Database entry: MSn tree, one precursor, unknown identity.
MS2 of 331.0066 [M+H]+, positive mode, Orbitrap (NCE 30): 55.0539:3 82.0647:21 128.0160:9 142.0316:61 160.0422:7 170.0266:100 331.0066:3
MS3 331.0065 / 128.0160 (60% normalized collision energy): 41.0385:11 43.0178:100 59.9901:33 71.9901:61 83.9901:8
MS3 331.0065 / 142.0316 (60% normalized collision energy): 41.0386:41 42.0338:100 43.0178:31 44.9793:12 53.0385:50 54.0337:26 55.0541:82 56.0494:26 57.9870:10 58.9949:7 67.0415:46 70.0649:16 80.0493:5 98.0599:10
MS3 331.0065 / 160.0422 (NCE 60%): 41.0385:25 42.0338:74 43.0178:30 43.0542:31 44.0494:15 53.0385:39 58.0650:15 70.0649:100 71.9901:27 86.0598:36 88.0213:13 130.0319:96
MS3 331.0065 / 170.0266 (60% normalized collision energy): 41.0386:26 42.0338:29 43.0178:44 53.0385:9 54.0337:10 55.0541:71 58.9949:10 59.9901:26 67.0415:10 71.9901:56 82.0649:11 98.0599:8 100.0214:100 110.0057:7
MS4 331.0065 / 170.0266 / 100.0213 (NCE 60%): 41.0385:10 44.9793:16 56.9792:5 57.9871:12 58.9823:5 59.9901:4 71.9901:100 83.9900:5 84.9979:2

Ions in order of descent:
C13H13Cl2N2O2S+, minus C8H7Cl2NO gives C5H6NOS+
C13H13Cl2N2O2S+, minus C7H5Cl2NO gives C6H8NOS+
C13H13Cl2N2O2S+, minus C6H5Cl2N gives C7H8NO2S+, minus C3H2O2 gives C4H6NS+
Molecular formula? C13H12Cl2N2O2S. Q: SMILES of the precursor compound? Cc1nc(SCC(=O)Nc2ccc(Cl)cc2Cl)oc1C.
